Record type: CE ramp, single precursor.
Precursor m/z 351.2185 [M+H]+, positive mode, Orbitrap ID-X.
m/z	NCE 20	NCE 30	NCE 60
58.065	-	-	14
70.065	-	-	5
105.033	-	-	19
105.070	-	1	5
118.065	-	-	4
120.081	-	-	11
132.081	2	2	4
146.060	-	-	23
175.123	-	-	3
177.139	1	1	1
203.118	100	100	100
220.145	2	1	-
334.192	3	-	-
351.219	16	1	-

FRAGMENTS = 203.118 C12H15N2O+; 146.060 C9H8NO+; 120.081 C8H10N+; 105.033 C7H5O+; 58.065 C3H8N+
FORMULA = C21H26N4O
SMILES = CN1CCN(c2ccc(C(=O)Nc3ccc(C4CC4N)cc3)cc2)CC1
